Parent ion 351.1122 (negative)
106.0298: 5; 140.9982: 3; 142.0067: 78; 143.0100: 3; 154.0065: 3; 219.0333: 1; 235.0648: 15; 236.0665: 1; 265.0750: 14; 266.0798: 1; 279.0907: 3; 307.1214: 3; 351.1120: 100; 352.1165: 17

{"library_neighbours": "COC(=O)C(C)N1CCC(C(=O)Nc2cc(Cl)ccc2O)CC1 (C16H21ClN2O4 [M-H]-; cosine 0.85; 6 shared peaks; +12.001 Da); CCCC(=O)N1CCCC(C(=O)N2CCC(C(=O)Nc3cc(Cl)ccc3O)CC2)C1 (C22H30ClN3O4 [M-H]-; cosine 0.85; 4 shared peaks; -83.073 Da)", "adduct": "[M-H]-", "neutral_mass": "352.1190", "formula": "C17H21ClN2O4", "rdbe": "8", "smiles": "CC1CC(N2CCC(C(=O)Nc3cc(Cl)ccc3O)CC2)C(=O)O1", "instrument": "Bruker timsTOF Pro 2", "collision_energy": "stepped 20/40/60 eV", "ccs": "184.0"}
